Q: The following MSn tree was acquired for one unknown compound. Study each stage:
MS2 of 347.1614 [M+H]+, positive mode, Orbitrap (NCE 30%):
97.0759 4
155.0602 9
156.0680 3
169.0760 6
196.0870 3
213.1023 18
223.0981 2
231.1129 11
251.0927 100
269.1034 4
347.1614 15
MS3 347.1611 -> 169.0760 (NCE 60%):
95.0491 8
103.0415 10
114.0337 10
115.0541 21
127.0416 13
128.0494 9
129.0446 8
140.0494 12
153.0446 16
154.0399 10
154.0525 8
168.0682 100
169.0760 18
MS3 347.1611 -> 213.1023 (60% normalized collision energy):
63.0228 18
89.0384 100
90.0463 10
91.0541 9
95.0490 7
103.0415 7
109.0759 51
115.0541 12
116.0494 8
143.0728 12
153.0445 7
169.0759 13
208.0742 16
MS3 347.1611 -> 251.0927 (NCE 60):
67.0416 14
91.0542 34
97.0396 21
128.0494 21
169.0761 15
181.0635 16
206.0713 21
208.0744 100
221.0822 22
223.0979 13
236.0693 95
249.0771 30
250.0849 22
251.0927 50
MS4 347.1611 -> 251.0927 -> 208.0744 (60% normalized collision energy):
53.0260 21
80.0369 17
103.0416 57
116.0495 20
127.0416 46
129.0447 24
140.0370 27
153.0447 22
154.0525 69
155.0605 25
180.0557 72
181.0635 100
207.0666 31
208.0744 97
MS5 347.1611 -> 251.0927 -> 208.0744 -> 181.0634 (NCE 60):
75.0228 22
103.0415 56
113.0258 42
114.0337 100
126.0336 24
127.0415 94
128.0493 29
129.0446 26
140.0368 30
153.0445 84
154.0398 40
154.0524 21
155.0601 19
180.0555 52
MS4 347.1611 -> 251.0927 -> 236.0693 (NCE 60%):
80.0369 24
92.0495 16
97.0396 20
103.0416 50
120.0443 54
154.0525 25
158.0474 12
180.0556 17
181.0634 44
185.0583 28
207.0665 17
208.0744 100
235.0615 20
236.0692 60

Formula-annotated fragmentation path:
C19H19N6O+ -(C8H10N4O)-> C11H9N2+
C19H19N6O+ -(C6H6N4)-> C13H13N2O+
C19H19N6O+ -(C5H8N2)-> C14H11N4O+ -(C2H3O)-> C12H8N4+ -(CHN)-> C11H7N3+
C19H19N6O+ -(C5H8N2)-> C14H11N4O+ -(CH3)-> C13H8N4O+
{"formula": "C19H18N6O", "smiles": "Cc1cc(C)n(Cc2cccc(C(=O)Nc3cn4cccnc4n3)c2)n1", "name": "3-[(3,5-dimethyl-1H-pyrazol-1-yl)methyl]-N-{imidazo[1,2-a]pyrimidin-2-yl}benzamide"}
